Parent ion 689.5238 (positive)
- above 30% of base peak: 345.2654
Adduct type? [2M+H]+. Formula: C20H32N4O. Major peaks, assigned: 345.2654 C20H33N4O+. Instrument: Bruker timsTOF Pro 2. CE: 20 eV. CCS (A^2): 269.0.
